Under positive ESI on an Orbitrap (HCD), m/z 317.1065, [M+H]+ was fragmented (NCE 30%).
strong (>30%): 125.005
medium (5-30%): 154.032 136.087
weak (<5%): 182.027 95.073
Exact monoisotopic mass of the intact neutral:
316.0994
Formula:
C15H16N4O2S
Which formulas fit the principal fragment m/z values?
154.032 C7H8NOS+, 136.087 C7H10N3+, 125.005 C6H5OS+
Which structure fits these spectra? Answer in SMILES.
c1ccc(-c2noc(CNC(=O)c3sccc3C)n2)n1CC
